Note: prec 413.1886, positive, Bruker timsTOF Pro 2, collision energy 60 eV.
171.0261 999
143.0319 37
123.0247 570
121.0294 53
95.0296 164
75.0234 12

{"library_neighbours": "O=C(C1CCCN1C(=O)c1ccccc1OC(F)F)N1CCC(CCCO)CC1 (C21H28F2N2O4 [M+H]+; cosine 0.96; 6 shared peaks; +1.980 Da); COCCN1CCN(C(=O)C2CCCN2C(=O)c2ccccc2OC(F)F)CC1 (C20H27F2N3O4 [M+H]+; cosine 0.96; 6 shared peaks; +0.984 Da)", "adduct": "[M+H]+", "formula": "C20H26F2N2O5", "fragments": "171.0261 C8H5F2O2+, 143.0319 C7H5F2O+, 95.0296 C6H4F+", "smiles": "COCC1(O)CCN(C(=O)C2CCCN2C(=O)c2ccccc2OC(F)F)CC1"}
